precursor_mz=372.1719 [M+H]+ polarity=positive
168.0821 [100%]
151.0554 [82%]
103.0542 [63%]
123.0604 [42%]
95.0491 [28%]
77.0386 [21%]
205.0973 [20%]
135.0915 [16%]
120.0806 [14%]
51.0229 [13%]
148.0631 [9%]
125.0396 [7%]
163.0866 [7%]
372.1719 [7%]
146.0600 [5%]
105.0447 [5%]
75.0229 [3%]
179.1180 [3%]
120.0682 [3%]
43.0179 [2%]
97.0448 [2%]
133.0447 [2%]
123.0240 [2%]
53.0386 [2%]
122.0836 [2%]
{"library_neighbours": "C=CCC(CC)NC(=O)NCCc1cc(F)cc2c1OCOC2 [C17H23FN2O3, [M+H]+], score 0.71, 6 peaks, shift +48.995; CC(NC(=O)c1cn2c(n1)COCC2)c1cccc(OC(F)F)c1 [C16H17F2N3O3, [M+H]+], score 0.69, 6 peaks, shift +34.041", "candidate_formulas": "C20H22FN3O3 (+0.3 ppm), C21H26NO3P (-1.1 ppm), C23H21N3O2 (+3.4 ppm), C10H23F2N9O2S (-4.6 ppm); 36 CHNOPSFCl formulas within 5 ppm", "formula": "C20H22FN3O3", "fragments": "168.0821 C9H11FNO+; 151.0554 C9H8FO+; 103.0542 C8H7+", "rdbe": "11", "smiles": "CC(=O)Nc1c(C)cc(NC(=O)NC2COc3ccc(F)cc3C2)cc1C", "instrument": "Orbitrap ID-X, MSn scans merged into one pseudo-MS2", "collision_energy": "NCE 20/30/40/60 merged"}
